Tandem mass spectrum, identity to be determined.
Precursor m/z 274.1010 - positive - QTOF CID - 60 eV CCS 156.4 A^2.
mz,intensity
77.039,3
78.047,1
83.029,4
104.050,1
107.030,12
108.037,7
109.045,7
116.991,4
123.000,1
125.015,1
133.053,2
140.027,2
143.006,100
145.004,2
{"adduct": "[M+H]+", "neutral_mass": "273.0932", "precursor_ion": "C13H18ClFNO2+", "fragments": "143.006 C7H5ClF+, 109.045 C7H6F+, 108.037 C7H5F+, 107.030 C7H4F+, 77.039 C6H5+", "diagnostic_ions": "109.045 = fluorobenzyl, 77.039 = phenyl", "formula": "C13H17ClFNO2", "rdbe": "5", "groups": "amide; alcohol; benzene ring; aryl fluoride; aryl chloride", "smiles": "CC(C)(CCO)NC(=O)Cc1c(F)cccc1Cl"}
